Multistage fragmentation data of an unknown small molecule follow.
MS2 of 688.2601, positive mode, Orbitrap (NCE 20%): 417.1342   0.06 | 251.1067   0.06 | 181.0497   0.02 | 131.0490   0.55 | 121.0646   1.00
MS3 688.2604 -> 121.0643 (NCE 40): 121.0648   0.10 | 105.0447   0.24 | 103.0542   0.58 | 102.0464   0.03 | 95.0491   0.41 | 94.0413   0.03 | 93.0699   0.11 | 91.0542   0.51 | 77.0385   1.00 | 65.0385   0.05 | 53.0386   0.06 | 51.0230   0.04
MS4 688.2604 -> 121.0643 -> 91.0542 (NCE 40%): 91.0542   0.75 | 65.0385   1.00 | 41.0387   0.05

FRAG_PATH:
C34H42NO14+ -(C26H33NO13)-> C8H9O+ -(CH2O)-> C7H7+
Adduct	[M+NH4]+
Formula	C34H38O14
Class	Terpene glycosides
Smiles	O1C(CO)C(O)C(O)C(O)C1OC1OC=C(C(=O)OC)C(CC(=O)OCCc2ccc(O)cc2)C1=CCOC(=O)C=Cc1ccccc1
